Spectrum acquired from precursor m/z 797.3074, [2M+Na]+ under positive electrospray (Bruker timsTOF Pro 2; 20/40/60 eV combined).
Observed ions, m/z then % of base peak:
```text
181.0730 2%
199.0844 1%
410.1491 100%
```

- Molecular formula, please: C23H21N3O3
- Which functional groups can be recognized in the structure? amide; lactam; benzene ring
- Inferred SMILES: O=C(CNC(=O)c1ccc2ccccc2c1)Nc1ccccc1N1CCCC1=O
